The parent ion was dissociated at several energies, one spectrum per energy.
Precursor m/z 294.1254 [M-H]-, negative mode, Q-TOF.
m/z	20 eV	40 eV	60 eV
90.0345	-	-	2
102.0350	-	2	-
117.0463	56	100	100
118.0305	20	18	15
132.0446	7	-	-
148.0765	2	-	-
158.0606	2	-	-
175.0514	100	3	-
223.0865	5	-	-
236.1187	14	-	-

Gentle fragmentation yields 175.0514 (C9H7N2O2-) as the main ion, while stronger fragmentation makes 117.0463 (C7H5N2-) the main ion.
{"fragments": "236.1187 C15H14N3-, 175.0514 C9H7N2O2-, 118.0305 C7H4NO-, 117.0463 C7H5N2-", "formula": "C17H17N3O2", "smiles": "CNC(=O)COc1ccccc1CNc1ccc(C#N)cc1"}
